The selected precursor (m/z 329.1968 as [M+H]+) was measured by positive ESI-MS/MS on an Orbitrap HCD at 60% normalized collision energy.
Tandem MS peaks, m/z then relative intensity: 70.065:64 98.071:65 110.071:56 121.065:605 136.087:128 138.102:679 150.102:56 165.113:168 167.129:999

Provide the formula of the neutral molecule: C18H24N4O2
Substructures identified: amide; methoxy; benzene ring; piperidine
Molecule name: 3-(4-METHOXYPHENYL)-1-[3-(5-METHYL-4H-1,2,4-TRIAZOL-3-YL)PIPERIDIN-1-YL]PROPAN-1-ONE
Resolved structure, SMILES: COc1ccc(CCC(=O)N2CCCC(c3n[nH]c(C)n3)C2)cc1
